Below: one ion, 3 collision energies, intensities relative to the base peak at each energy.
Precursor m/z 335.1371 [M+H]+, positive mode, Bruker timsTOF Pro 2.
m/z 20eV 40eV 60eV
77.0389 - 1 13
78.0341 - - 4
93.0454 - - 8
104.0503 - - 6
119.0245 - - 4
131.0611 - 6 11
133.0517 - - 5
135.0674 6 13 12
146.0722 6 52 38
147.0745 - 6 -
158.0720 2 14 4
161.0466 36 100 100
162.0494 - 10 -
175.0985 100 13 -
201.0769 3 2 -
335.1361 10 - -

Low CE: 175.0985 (C9H11N4+) most intense. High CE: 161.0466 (C7H5N4O+) most intense.
Can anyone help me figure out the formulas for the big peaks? 175.0985 C9H11N4+, 161.0466 C7H5N4O+, 158.0720 C9H8N3+, 146.0722 C8H8N3+, 135.0674 C6H7N4+, 77.0389 C6H5+. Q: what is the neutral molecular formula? C16H14N8O. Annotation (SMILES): c1cccc(-n2cnnc2CNC(=O)Nc2nc3ccccn3n2)c1.
